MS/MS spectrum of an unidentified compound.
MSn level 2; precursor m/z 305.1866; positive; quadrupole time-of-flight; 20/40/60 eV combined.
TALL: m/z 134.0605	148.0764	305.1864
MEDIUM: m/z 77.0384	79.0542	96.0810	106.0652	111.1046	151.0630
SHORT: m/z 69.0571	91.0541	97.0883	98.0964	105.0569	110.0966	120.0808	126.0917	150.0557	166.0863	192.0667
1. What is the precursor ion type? [M+H]+
2. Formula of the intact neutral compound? C17H24N2O3
3. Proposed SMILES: CC1CCN(C(=O)COC(=O)c2ccc(N(C)C)cc2)CC1
